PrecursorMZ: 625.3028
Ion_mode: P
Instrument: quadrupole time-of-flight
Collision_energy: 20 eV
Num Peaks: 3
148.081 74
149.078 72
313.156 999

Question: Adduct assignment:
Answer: [2M+H]+
Question: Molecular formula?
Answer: C18H20N2O3
